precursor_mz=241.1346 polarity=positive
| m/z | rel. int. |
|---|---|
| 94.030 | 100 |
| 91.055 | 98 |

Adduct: [M+H-CH3OH]+. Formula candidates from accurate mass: C8H22ClFN6O (+2.8 ppm), C16H20N2O2 (+3.9 ppm), C11H21ClN6 (+7.0 ppm), C11H20F4N2O (+8.7 ppm), C9H17FN8O (+9.6 ppm); 15 CHNOPSFCl formulas within 10 ppm. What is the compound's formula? C16H20N2O2. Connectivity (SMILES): COCC(Cc1ccccc1)N(C)C(=O)c1ccc[nH]1. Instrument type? Bruker timsTOF Pro 2. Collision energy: 60 eV. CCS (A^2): 151.0.
